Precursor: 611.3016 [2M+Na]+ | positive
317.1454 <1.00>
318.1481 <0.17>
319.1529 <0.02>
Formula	C13H21F3N2O2
Instrument	Bruker timsTOF Pro 2
Collision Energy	20/40/60 eV combined
Ccs	236.5
